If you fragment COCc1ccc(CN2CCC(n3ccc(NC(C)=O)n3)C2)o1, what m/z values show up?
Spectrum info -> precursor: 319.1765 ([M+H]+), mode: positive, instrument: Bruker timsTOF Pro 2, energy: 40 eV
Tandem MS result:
65.039 Th / 4 [C5H5+], 67.055 Th / 18 [C5H7+], 70.065 Th / 3 [C4H8N+]
82.041 Th / 5 [C3H4N3+], 83.049 Th / 14 [C5H7O+], 93.033 Th / 3 [C6H5O+]
95.049 Th / 5 [C6H7O+], 97.065 Th / 100 [C6H9O+], 125.060 Th / 62 [C7H9O2+]
162.092 Th / 33 [C10H12NO+], 176.082 Th / 3 [C9H10N3O+], 195.126 Th / 3
Ion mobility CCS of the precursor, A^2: 173.6
